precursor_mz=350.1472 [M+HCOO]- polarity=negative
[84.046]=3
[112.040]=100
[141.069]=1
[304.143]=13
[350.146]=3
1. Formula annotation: C14H19N5O3
2. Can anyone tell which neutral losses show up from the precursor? CH2O2 (formic acid from the adduct) to 304.143
3. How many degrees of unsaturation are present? 8
4. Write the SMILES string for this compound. CNC(=O)C1CC(=O)N(C2CN(C(=O)c3ccnn3C)C2)C1
5. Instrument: Bruker timsTOF Pro 2
6. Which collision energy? 20 eV
7. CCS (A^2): 182.7
